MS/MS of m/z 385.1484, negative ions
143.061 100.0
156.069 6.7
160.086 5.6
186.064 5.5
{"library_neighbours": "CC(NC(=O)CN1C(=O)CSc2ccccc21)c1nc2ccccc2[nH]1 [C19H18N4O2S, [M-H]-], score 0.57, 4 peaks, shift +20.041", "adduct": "[M+HCOO]-", "neutral_mass": "340.1511", "formula": "C16H19F3N4O", "precursor_ion": "C17H20F3N4O3-", "fragments": "160.086 C9H10N3-; 143.061 C9H7N2-", "smiles": "c1cccc2nc(C(C)NC(=O)N3CCCC(C(F)(F)F)C3)[nH]c12", "instrument": "Bruker timsTOF Pro 2", "collision_energy": "40 eV", "ccs": "257.6"}
